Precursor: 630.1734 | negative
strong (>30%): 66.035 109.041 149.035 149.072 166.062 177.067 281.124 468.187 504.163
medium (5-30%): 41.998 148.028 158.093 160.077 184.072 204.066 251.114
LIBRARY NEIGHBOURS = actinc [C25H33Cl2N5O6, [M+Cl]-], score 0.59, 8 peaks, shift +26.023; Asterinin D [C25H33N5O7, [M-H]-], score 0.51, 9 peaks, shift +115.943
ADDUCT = [M+HCOO]-
NEUTRAL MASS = 585.1757
FORMULA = C25H33Cl2N5O7
GROUPS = lactam, alcohol, benzene ring, pyrrolidine
SMILES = CCC1NC(=O)C2C(Cl)C(Cl)CN2C(=O)C(C(C)O)NC(=O)CC(c2ccccc2)NC(=O)C(CO)NC1=O
NAME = Astin A
INSTRUMENT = Orbitrap ID-X, MSn scans merged into one pseudo-MS2
COLLISION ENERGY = stepped or merged NCE 15/20/40/60
